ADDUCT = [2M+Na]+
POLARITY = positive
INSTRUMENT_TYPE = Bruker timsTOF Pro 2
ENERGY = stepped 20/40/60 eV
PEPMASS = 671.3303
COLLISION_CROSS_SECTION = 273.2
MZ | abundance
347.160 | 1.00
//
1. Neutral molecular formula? C17H20N6O
